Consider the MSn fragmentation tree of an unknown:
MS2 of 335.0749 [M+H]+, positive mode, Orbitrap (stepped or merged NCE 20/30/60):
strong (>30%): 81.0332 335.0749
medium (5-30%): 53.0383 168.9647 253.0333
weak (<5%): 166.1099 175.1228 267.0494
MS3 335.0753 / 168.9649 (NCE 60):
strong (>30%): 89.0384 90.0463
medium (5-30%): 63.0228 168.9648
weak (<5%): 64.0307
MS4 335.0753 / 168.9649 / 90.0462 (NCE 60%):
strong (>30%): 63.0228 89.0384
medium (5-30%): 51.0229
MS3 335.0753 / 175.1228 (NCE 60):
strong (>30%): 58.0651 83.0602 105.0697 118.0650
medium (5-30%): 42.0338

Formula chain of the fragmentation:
C16H20BrN2O+, minus C9H14N2O gives C7H6Br+, minus Br gives C7H6+
C16H20BrN2O+, minus C5H5BrO gives C11H15N2+
Q: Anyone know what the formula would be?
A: C16H19BrN2O
Q: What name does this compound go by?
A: 1-(2-Bromobenzyl)-4-(2-furylmethyl)piperazine
Q: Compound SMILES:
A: C1CN(Cc2ccco2)CCN1Cc1ccccc1Br
